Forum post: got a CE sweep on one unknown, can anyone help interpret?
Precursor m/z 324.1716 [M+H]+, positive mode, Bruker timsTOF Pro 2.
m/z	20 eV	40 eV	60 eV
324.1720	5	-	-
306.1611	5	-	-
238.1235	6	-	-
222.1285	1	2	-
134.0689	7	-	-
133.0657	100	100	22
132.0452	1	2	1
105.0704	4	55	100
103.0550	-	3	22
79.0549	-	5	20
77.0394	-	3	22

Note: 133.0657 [C9H9O+] is the top peak at low CE, replaced by 105.0704 [C8H9+] once the energy is high.
1. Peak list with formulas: 133.0657 C9H9O+, 105.0704 C8H9+, 103.0550 C8H7+, 79.0549 C6H7+, 77.0394 C6H5+
2. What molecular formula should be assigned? C19H21N3O2
3. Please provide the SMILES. Cc1cccc(C(=O)Nc2ccccc2CN2CCNC2=O)c1C
